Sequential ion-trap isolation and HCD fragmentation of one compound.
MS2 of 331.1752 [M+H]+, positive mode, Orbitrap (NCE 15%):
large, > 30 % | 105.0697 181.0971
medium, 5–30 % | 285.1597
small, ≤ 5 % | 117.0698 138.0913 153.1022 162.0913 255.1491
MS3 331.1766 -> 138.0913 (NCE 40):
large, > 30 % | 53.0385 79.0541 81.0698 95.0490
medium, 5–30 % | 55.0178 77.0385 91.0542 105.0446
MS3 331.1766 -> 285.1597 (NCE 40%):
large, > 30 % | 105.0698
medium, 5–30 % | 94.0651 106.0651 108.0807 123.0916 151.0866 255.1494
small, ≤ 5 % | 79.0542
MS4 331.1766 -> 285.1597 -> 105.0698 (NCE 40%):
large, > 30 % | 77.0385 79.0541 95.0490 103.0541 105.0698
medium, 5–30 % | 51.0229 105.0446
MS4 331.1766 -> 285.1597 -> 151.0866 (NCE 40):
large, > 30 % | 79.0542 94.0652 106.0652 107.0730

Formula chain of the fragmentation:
C17H23N4O3+ -(H2N2O)-> C17H21N2O2+ -(C9H12N2O2)-> C8H9+
C17H23N4O3+ -(H2N2O)-> C17H21N2O2+ -(C9H10O)-> C8H11N2O+
Formula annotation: C17H22N4O3
Output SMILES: CC(NC(=O)Cn1cc(C2(O)CCOCC2)nn1)c1ccccc1
